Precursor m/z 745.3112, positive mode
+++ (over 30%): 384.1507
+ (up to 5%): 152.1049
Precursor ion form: [2M+Na]+
Write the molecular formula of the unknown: C16H22F3N3O3
Functional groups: alcohol, urea, pyridine, trifluoromethyl
Annotated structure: O=C(NCc1ccnc(OCC(F)(F)F)c1)NC1CCCCC1CO
Instrument: Bruker timsTOF Pro 2
Energy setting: 40 eV
CCS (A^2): 249.7
